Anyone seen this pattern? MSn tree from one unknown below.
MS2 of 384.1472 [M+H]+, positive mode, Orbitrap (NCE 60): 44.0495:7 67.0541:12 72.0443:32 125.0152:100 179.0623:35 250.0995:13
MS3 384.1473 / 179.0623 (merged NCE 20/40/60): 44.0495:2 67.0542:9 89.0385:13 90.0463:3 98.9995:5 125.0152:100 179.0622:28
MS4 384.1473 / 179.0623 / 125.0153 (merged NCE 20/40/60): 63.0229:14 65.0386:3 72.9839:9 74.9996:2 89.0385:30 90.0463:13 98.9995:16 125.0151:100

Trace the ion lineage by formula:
C21H23ClN3O2+, minus C10H11N3O2 gives C11H12Cl+, minus C4H6 gives C7H6Cl+
Q: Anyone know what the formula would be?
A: C21H22ClN3O2
Q: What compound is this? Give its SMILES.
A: O=C(NCCn1cc(-c2ccco2)cn1)C1(c2ccc(Cl)cc2)CCCC1
